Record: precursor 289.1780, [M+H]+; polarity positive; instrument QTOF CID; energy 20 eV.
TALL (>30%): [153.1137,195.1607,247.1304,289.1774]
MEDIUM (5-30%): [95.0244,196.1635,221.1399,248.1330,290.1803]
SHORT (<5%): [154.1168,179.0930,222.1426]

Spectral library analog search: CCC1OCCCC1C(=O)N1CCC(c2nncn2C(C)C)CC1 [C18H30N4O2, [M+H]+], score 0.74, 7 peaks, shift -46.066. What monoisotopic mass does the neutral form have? 288.1699. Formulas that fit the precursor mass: C12H25N4O2P (-2.7 ppm), C14H20N6O (+3.0 ppm), C8H22F2N6O3 (-4.9 ppm); 15 CHNOPSFCl formulas within 10 ppm. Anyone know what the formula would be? C14H20N6O. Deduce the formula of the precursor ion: C14H21N6O+. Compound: 4-[4-(propan-2-yl)-4H-1,2,4-triazol-3-yl]-1-(1H-pyrazole-4-carbonyl)piperidine. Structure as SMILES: c1(C(=O)N2CCC(c3nncn3C(C)C)CC2)cn[nH]c1.
